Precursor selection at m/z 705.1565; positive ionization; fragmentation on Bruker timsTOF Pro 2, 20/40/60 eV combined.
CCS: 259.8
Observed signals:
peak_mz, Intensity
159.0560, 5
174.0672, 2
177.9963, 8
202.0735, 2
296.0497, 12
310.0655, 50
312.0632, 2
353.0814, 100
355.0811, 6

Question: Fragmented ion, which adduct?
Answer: [2M+H]+
Question: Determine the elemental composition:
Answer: C16H12N6O2S
Question: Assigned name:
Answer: N-[3-(1-methyl-1H-1,2,3,4-tetrazol-5-yl)phenyl]-5-(thiophen-2-yl)-1,2-oxazole-3-carboxamide
Question: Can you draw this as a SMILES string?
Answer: Cn1nnnc1-c1cccc(NC(=O)c2cc(-c3cccs3)on2)c1
